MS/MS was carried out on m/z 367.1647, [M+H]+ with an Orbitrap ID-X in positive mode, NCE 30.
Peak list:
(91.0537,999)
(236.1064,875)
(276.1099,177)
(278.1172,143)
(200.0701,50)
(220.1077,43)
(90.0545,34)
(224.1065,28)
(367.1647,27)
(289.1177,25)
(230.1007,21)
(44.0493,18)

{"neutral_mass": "366.1580", "precursor_ion": "C21H23N2O4+", "fragments": "276.1099 C14H16N2O4+; 236.1064 C16H14NO+; 91.0537 C7H7+", "diagnostic_ions": "91.0537 = benzyl/tropylium", "formula": "C21H22N2O4", "rdbe": "12", "class": "Carboxylic acids and derivatives / Amino acids, peptides, and analogues", "groups": "carboxylic acid; amide; benzene ring; indole", "smiles": "c12ccc(OCc3ccccc3)cc1n(CCC(=O)NC(C)C(=O)O)cc2"}
